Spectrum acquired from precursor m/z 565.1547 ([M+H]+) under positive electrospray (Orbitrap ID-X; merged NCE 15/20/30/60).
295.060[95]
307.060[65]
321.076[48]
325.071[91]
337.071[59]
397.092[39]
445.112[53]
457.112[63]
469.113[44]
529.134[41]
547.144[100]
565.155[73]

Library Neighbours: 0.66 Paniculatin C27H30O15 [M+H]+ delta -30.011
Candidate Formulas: C32H25F4O3P (-0.6 ppm), C26H28O14 (-0.9 ppm), C22H28Cl2F2N6O5 (+1.4 ppm), C39H20F4 (-4.8 ppm); 389 CHNOPSFCl formulas within 5 ppm
Formula: C26H28O14
Class: Flavonoid glycosides
Np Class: Shikimates and Phenylpropanoids > Flavonoids > Flavones
Smiles: o1c(-c2ccc(O)cc2)cc(=O)c2c(O)c(C3OC(CO)C(O)C(O)C3O)c(O)c(C3OCC(O)C(O)C3O)c12
Name: Vicenin 3
